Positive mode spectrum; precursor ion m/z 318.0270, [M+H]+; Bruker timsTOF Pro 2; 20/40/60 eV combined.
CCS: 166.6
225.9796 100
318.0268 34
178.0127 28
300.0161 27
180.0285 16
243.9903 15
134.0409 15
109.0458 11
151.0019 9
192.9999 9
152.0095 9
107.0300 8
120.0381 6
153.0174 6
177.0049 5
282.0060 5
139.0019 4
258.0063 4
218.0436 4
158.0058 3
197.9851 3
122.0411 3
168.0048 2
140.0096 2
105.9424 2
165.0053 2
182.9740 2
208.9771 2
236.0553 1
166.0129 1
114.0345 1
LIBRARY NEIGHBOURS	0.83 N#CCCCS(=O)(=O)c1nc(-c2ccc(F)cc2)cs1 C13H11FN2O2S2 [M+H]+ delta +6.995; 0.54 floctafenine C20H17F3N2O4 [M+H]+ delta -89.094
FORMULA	C12H12FNO4S2
FRAGMENTS	300.0161 C12H11FNO3S2+, 282.0060 C12H9FNO2S2+, 258.0063 C10H9FNO2S2+, 243.9903 C9H7FNO2S2+, 225.9796 C9H5FNOS2+, 178.0127 C9H5FNS+, 158.0058 C9H4NS+, 109.0458 C7H6F+
SMILES	O=S(=O)(CC(O)CO)c1nc(-c2ccc(F)cc2)cs1
